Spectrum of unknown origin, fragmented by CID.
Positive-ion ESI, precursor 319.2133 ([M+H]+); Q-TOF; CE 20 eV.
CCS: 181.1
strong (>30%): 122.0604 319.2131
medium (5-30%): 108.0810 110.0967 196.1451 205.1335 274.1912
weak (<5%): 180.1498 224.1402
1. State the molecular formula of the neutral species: C17H26N4O2
2. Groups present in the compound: amide, tertiary amine, piperidine, pyrrolidine
3. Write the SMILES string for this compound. Cc1ccc(C(=O)N2CCC(N3CCCC3C(N)=O)CC2)n1C
